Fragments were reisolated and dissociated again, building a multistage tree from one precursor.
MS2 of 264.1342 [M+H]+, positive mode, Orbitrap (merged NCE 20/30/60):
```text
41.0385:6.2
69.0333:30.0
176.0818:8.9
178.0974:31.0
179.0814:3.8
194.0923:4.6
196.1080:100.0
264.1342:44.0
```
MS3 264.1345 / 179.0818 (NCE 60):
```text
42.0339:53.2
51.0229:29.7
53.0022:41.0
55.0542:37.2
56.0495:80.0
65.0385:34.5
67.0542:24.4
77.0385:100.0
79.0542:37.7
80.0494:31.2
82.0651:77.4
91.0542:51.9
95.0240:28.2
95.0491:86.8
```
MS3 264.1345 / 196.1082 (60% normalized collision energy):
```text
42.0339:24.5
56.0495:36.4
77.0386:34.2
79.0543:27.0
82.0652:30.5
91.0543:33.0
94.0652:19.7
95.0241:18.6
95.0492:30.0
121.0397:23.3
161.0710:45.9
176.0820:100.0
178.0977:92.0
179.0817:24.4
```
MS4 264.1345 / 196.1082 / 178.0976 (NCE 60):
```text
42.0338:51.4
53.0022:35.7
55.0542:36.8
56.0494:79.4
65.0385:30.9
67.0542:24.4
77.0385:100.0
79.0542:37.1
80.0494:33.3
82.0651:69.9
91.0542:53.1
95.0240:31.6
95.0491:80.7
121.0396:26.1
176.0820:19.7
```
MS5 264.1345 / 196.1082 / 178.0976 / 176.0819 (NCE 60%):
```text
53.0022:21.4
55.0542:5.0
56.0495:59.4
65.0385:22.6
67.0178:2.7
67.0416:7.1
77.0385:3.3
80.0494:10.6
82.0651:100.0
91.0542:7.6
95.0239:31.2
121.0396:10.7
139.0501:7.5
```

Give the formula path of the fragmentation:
C13H18N3O3+, minus C4H7NO gives C9H11N2O2+
C13H18N3O3+, minus C4H4O gives C9H14N3O2+, minus H2O gives C9H12N3O+, minus H2 gives C9H10N3O+
Q: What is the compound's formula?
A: C13H17N3O3
Q: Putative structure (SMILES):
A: O=C(O)c1cc(C2CCN(C(=O)C3CC3)CC2)[nH]n1
